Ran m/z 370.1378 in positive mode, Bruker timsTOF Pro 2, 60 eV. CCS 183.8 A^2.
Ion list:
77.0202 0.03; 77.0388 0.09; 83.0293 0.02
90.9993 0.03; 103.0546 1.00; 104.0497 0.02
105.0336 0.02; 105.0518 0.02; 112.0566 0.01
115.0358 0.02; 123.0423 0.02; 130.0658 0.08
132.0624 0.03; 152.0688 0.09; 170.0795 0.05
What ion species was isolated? [M+H]+. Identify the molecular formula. C17H18F3N3O3. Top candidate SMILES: O=C(NCc1coc(-c2ccccc2)n1)N1CC(CO)C(C(F)(F)F)C1.
